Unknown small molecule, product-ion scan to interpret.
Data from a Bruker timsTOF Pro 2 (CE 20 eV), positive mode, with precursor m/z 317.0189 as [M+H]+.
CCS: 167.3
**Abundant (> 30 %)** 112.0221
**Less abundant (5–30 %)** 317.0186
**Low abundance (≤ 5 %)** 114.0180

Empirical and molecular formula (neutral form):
C12H13ClN2O2S2
Top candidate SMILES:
Cc1ccc(Cl)cc1S(=O)(=O)NC(C)c1nccs1
